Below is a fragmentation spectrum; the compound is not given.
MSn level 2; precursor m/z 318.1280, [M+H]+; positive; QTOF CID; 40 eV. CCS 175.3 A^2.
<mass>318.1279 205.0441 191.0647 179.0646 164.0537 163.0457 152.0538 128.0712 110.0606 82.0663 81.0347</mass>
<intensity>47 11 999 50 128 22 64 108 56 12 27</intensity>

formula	C16H19N3O2S
smiles	Cc1ccc2sc(N3CC4(CC(O)CNC4=O)C3)nc2c1C
